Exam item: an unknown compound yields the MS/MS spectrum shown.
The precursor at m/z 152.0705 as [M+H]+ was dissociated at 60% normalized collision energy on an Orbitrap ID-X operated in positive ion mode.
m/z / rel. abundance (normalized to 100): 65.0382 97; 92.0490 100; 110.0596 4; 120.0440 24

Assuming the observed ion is [M+H]+, M is 152.0705 - 1.0073 = 151.0632 Da.
Neutral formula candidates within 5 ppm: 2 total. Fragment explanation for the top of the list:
C8H9NO2 -0.7 ppm, 100%
C3H10ClN5 +5.0 ppm, 0%
The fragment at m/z 92.0490 argues against C3H10ClN5, since only C8H9NO2 gives a fit, namely C6H6N+.
Looks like C8H9NO2 is the answer: fragments fit, -0.7 ppm, RDBE 5.
Annotated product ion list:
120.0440 C7H6NO+, loss of methanol (CH4O)
110.0596 C6H8NO+, loss of C2H2O
92.0490 C6H6N+, loss of C2H4O2
Annotation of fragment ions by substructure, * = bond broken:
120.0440 *C(=O)c1ccccc1N
92.0490 *c1ccccc1N
So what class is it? Benzenoids > Benzene and substituted derivatives
Natural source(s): Brassica rapa
Identified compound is Methyl anthranilate; C8H9NO2; COC(=O)c1ccccc1N
